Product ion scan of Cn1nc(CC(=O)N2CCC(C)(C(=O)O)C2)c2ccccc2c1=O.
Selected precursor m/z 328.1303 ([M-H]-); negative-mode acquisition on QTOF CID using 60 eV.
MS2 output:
MZ 85.0287 | h 0.05; MZ 100.0314 | h 0.06; MZ 102.0342 | h 0.14; MZ 128.0264 | h 0.16; MZ 128.0714 | h 1.00; MZ 156.0321 | h 0.03; MZ 158.0487 | h 0.06; MZ 184.0276 | h 0.22; MZ 199.0530 | h 0.02
Collision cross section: 190.1
